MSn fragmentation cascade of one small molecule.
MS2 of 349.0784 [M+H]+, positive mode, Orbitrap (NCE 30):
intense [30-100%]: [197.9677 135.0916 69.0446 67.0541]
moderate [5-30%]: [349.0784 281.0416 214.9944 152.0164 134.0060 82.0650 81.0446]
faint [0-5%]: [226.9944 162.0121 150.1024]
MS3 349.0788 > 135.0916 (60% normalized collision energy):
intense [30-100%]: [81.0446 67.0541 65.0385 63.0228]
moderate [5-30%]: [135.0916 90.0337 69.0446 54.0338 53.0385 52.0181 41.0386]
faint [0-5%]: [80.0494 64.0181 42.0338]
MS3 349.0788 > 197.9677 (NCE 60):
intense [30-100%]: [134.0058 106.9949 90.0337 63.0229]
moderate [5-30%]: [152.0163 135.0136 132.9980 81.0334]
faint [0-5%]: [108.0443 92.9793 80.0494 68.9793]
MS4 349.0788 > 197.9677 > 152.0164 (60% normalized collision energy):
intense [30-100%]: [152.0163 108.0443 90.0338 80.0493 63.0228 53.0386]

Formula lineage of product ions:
C15H17N4O2S2+ -(C7H6N2O2S2)-> C8H11N2+
C15H17N4O2S2+ -(C8H13N3)-> C7H4NO2S2+
Q: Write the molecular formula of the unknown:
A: C15H16N4O2S2
Q: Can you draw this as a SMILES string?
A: O=S(=O)(NC1CC(Cn2cccn2)C1)c1cnc2ccsc2c1
